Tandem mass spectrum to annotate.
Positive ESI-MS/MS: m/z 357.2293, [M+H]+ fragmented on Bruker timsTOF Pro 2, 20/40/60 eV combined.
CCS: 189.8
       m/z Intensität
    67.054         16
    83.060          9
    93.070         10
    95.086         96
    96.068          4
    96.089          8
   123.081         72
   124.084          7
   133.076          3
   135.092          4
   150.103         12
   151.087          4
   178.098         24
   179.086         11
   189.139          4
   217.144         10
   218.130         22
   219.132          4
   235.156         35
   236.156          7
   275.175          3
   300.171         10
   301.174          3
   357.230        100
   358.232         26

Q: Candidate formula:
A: C20H28N4O2
Q: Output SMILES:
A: CC(C(=O)NC1CCC(=O)N(C2CC2)C1c1nccn1C)=C1CCCC1
Q: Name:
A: 2-cyclopentylidene-N-[(2R,3R)-1-cyclopropyl-2-(1-methyl-1H-imidazol-2-yl)-6-oxopiperidin-3-yl]propanamide
